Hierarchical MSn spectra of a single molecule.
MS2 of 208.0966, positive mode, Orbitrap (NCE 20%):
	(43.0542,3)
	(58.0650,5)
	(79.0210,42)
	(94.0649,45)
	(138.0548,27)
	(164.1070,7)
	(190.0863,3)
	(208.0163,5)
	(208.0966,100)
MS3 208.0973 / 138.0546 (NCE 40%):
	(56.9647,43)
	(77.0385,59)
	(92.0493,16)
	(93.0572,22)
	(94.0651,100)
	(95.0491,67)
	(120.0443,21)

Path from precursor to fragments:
C11H14NO3+, minus C4H6O gives C7H8NO2+
{"adduct": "[M+H]+", "formula": "C11H13NO3", "smiles": "c1cc(C(=O)O)ccc1NC(=O)C(C)C", "name": "4-(isobutyrylamino)benzoic acid"}
